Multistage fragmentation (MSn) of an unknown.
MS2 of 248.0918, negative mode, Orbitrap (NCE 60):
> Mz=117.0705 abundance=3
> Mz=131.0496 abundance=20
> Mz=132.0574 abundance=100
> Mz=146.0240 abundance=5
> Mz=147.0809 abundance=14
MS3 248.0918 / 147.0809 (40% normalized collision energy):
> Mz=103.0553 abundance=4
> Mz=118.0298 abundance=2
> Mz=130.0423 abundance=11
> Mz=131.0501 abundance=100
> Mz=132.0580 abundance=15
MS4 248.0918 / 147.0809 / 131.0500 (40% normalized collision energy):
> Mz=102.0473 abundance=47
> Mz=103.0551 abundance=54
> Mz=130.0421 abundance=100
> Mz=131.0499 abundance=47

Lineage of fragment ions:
C13H14NO4-, minus C3H3NO3 gives C10H11O-, minus CH4 gives C9H7O-
Q: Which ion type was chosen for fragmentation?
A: [M-H]-
Q: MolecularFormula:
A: C13H15NO4
Q: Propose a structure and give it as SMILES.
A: COc1cccc(C2C(C(=O)O)CC(=O)N2C)c1
